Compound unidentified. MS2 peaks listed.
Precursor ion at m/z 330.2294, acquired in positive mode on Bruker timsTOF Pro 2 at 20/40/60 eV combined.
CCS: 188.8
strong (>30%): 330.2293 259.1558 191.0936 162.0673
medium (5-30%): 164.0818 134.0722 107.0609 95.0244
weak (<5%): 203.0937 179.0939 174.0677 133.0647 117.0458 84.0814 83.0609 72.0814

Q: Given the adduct [M+H]+, what is the neutral mass? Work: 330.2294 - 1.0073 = 329.2221 Da.
Even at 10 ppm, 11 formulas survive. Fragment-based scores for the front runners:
C18H27N5O +1.7 ppm, 100%
C16H32N3O2P -3.3 ppm, 54%
C13H27F4N5 +5.7 ppm, 78%
Best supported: C18H27N5O, mass error +1.7 ppm, RDBE 8.
Main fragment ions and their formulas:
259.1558 C14H19N4O+, loss of pyrrolidine (C4H9N)
191.0936 C9H11N4O+, loss of C9H17N
164.0818 C8H10N3O+, loss of C10H18N2
162.0673 C8H8N3O+, loss of C10H20N2
134.0722 C7H8N3+, loss of C11H20N2O
These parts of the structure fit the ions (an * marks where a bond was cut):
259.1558 *C1(C)CCN(C(=O)c2cnc(C3CC3)nc2N)CC1
164.0818 *C(=O)c1cnc(C2CC2)nc1N
162.0673 *C(=O)c1cnc(C2CC2)nc1N
134.0722 *c1cnc(C2CC2)nc1N
So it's CC1(N2CCCC2)CCN(C(=O)c2cnc(C3CC3)nc2N)CC1, which fits C18H27N5O.
